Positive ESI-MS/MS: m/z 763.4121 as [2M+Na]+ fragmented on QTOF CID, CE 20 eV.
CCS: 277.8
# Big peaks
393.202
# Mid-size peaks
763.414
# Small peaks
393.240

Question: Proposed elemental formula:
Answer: C19H26N6O2
